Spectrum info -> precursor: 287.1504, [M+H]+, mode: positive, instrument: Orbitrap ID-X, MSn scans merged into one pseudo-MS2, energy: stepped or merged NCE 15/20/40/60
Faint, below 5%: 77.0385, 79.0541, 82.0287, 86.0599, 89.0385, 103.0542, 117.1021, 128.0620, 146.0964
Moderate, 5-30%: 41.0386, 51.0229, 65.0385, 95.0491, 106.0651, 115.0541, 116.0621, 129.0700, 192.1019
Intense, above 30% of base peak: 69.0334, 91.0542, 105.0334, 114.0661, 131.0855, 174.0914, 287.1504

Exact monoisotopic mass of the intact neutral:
286.1430
Predicted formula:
C15H18N4O2
Fragment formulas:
174.0914 C11H12NO+; 131.0855 C10H11+; 129.0700 C10H9+; 114.0661 C4H8N3O+; 106.0651 C7H8N+; 91.0542 C7H7+; 69.0334 C4H5O+; 51.0229 C4H3+
Which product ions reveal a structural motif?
91.0542 = benzyl/tropylium
Putative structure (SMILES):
Cc1nc(CNC(=O)N2CCCC2c2ccccc2)no1
